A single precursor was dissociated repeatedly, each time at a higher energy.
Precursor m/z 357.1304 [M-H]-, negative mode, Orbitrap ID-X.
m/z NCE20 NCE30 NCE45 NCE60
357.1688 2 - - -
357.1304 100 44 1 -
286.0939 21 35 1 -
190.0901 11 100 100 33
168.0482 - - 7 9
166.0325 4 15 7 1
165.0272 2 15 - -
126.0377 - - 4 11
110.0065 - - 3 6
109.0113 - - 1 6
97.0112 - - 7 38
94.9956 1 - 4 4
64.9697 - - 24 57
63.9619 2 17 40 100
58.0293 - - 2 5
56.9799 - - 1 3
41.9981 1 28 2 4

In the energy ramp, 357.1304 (C16H25N2O3S2-) starts as the base peak and 63.9619 (O2S-) ends as it.
{"formula": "C16H26N2O3S2", "smiles": "CC(=O)NCCc1ccc(S(=O)(=O)NC2CCCCCCC2)s1"}
